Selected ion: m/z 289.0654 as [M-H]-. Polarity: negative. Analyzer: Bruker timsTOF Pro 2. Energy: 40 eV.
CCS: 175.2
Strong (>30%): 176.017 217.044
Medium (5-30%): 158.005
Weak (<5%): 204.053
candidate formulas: C14H14N2O3S (+0.6 ppm), C8H17Cl2FN4O2 (+4.9 ppm), C11H12F6O2 (-5.1 ppm), C7H17ClFN4O3P (+5.5 ppm), C10H10N8OS (+9.8 ppm); 57 CHNOPSFCl formulas within 10 ppm
formula: C14H14N2O3S
precursor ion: C14H13N2O3S-
smiles: Cc1nc(-c2cccc(C(=O)NCCC(=O)O)c2)cs1
